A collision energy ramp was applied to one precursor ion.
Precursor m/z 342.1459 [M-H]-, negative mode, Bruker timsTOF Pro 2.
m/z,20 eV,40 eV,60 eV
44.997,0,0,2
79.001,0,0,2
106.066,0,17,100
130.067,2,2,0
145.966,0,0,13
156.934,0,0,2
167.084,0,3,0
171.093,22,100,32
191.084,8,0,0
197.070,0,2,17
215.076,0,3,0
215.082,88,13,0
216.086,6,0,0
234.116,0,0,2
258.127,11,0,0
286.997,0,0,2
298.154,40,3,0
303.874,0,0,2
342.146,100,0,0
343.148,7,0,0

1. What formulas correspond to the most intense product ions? 298.154 C17H20N3O2-; 197.070 C12H9N2O-; 171.093 C11H11N2-
2. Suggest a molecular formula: C18H21N3O4
3. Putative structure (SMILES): Cc1ccccc1-n1ncc(C(=O)N2CCOC(CC(=O)O)C2)c1C
